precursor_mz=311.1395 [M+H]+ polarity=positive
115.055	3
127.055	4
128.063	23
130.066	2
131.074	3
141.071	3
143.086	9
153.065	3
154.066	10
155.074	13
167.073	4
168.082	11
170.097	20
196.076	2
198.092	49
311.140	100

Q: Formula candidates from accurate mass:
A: C18H18N2O3 (+1.6 ppm), C16H23O4P (-3.8 ppm), C17H23ClO3 (-4.3 ppm), C12H19N6O2P (+4.9 ppm), C14H24ClFO4 (-8.0 ppm); 39 CHNOPSFCl formulas within 10 ppm
Q: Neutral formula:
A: C18H18N2O3
Q: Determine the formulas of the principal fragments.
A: 198.092 C13H12NO+, 170.097 C12H12N+, 168.082 C12H10N+, 167.073 C12H9N+, 155.074 C11H9N+, 154.066 C11H8N+
Q: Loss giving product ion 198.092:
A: C5H7NO2
Q: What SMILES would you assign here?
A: Cc1ccc(-c2cncc(C(=O)N3CCC(C(=O)O)C3)c2)cc1
Q: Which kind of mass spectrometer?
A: Bruker timsTOF Pro 2
Q: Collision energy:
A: 20/40/60 eV combined
Q: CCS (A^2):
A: 179.9
